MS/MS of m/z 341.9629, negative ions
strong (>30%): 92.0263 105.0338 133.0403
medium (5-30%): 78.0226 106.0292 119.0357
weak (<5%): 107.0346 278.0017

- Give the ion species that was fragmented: [M-H]-
- Which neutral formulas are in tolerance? C11H7Cl2N5O2S (+1.2 ppm), C11H6ClF4NO3S (+2.5 ppm), C13H5Cl2F2N3O2 (-7.3 ppm), C7H9Cl2F2NO8 (+8.3 ppm), C9ClF2N7O4 (+9.7 ppm); 87 CHNOPSFCl formulas within 10 ppm
- What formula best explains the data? C11H7Cl2N5O2S
- Determine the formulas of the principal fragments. 119.0357 C5H3N4-
- Molecular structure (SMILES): c1ccnc2nc(NS(=O)(=O)c3c(Cl)cccc3Cl)nn12
- Instrument: Bruker timsTOF Pro 2
- Which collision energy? 40 eV
- CCS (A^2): 168.2
